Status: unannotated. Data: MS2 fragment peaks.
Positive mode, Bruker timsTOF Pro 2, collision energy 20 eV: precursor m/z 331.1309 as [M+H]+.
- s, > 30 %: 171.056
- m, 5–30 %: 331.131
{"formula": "C18H14N6O", "groups": "amide, benzene ring, pyrazole", "smiles": "O=C(Nc1cccc(-c2nnc[nH]2)c1)c1ccn(-c2ccccc2)n1"}
